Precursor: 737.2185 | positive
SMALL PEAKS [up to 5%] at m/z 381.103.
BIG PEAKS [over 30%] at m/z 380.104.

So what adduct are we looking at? [2M+Na]+
Formula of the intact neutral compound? C18H19N3O3S
Instrument: Bruker timsTOF Pro 2
CE: stepped 20/40/60 eV
Collision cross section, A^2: 257.0
